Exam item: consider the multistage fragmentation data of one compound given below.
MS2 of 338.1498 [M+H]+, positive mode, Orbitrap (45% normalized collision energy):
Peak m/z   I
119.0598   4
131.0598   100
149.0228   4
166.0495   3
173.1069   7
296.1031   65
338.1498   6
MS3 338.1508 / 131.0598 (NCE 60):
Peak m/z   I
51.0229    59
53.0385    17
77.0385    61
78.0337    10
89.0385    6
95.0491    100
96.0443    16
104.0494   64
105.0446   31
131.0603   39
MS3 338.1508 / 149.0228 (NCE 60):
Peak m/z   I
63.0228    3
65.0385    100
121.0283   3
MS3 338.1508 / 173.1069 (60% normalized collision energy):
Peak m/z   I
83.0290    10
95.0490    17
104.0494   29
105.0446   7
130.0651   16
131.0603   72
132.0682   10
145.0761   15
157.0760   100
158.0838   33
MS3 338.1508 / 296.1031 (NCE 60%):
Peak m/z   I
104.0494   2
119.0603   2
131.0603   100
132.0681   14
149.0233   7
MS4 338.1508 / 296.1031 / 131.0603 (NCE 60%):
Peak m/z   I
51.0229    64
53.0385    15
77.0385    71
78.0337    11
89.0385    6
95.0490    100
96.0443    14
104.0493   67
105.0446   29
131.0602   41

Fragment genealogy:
C19H20N3O3+, minus C11H13NO3 gives C8H7N2+
C19H20N3O3+, minus C11H15N3 gives C8H5O3+
C19H20N3O3+, minus C8H7NO3 gives C11H13N2+
C19H20N3O3+, minus C3H6 gives C16H14N3O3+, minus C8H7NO3 gives C8H7N2+
formula	C19H19N3O3
smiles	CC(C)n1cnc2cc(CNC(=O)c3ccc4c(c3)OCO4)ccc21
name	N-{[1-(PROPAN-2-YL)-1H-1,3-BENZODIAZOL-5-YL]METHYL}-2H-1,3-BENZODIOXOLE-5-CARBOXAMIDE
